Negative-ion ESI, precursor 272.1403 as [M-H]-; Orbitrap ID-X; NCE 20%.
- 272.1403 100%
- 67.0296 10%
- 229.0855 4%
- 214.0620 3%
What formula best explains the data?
C15H19N3O2
Fragment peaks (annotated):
229.0855 C12H11N3O2-; 214.0620 C11H8N3O2-; 67.0296 C3H3N2-
Which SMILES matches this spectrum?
CC(C)Oc1ccc(C(C)NC(=O)c2cn[nH]c2)cc1
